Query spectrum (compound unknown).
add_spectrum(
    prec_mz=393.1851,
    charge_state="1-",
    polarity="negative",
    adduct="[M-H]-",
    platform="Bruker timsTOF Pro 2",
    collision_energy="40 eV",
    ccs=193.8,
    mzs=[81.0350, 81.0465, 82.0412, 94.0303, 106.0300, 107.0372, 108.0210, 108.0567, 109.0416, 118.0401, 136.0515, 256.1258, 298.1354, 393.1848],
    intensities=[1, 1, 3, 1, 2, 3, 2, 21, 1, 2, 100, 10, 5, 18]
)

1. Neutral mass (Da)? 394.1917
2. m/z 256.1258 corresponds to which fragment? C15H15FN3-
3. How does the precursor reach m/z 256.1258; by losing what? C6H7N3O
4. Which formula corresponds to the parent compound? C21H23FN6O
5. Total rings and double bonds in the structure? 13
6. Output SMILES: O=C(CCCc1c[nH]nn1)N1CCC(c2nccc(-c3ccc(F)cc3)n2)CC1
